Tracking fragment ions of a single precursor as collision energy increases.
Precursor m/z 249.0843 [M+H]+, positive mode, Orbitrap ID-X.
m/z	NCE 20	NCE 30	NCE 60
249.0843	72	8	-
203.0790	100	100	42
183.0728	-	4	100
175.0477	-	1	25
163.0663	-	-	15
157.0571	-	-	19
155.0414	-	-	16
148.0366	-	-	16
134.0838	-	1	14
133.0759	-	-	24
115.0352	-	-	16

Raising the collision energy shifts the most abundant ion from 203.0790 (C9H10F3N2+) to 183.0728 (C9H9F2N2+).
What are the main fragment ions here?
203.0790 C9H10F3N2+, 183.0728 C9H9F2N2+, 175.0477 C7H6F3N2+, 163.0663 C9H8FN2+, 157.0571 C7H7F2N2+, 155.0414 C7H5F2N2+, 134.0838 C8H10N2+, 133.0759 C8H9N2+
Formula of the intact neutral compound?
C10H11F3N2O2
Any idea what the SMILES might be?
CC(C(=O)O)n1nc(C(F)(F)F)c2c1CCC2
